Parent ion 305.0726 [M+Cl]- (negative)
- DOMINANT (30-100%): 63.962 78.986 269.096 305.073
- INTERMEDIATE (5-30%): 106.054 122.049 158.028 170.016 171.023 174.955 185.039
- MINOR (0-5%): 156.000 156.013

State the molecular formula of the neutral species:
C12H18N2O3S
Give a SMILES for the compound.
C(Nc1ccc(S(C)(=O)=O)cn1)C1(O)CCCC1
MS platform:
Orbitrap ID-X, MSn scans merged into one pseudo-MS2
Collision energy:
stepped or merged NCE 15/20/40/60
